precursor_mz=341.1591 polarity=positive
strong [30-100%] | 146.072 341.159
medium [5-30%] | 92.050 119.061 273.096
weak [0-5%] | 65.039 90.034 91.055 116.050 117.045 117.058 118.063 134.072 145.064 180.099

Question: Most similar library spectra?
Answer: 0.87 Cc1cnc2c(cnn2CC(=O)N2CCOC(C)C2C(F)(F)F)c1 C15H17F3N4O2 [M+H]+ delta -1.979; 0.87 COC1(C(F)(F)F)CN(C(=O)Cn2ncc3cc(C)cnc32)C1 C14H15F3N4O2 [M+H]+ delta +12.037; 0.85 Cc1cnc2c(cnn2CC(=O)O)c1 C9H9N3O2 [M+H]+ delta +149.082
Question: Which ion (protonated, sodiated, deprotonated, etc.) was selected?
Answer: [M+H]+
Question: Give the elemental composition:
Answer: C16H19F3N4O
Question: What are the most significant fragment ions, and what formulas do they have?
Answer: 273.096 C11H12F3N4O+, 118.063 C8H8N+, 92.050 C6H6N+
Question: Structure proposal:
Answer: Cc1cnc2c(cnn2CC(=O)N(CC(F)(F)F)C2CCCC2)c1
Question: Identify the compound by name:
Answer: N-cyclopentyl-2-{5-methyl-1H-pyrazolo[3,4-b]pyridin-1-yl}-N-(2,2,2-trifluoroethyl)acetamide
Question: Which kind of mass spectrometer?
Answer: Bruker timsTOF Pro 2
Question: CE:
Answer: 20/40/60 eV combined
Question: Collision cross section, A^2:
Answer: 174.8
